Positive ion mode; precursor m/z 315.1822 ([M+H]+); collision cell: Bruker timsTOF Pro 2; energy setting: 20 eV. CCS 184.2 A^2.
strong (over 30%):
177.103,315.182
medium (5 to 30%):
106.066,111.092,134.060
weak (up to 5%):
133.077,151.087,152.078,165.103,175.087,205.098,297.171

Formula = C17H22N4O2
Smiles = CCc1ccnc(C(=O)NC(C)c2nc(C3CCCC3)no2)c1
